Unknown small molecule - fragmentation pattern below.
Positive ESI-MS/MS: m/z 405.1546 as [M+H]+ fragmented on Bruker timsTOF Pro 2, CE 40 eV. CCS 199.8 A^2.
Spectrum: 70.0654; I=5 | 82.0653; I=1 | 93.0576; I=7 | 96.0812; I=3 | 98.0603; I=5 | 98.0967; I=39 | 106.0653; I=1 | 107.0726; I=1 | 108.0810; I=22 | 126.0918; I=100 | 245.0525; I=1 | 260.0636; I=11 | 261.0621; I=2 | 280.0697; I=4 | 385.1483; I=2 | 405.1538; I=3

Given [M+H]+, one obtains M = 405.1546 - 1.0073 = 404.1473 Da.
Taking C20H19F3N4O2 from the 154 candidates at 10 ppm (+3.2 ppm error, RDBE 12).
Identify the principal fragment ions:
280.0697 C13H9F3N3O+, loss of C7H11NO
98.0967 C6H12N+, loss of C14H8F3N3O2
70.0654 C4H8N+, loss of C16H12F3N3O2
Confirmed: CN1CCC(c2nc(-c3ccc(Oc4ccccc4C(F)(F)F)nc3)no2)CC1 (C20H19F3N4O2).
Similar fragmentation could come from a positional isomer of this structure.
